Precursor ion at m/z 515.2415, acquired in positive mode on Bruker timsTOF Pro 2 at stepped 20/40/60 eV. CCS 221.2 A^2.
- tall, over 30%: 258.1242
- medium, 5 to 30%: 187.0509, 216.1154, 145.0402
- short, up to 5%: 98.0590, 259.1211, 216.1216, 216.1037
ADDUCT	[2M+H]+
FORMULA	C14H15N3O2
FRAGMENTS	258.1242 C14H16N3O2+, 187.0509 C10H7N2O2+, 145.0402 C8H5N2O+, 98.0590 C5H8NO+
RDBE	9
SMILES	Cc1nc(-c2cccc(C(=O)N3CCCC3)c2)no1
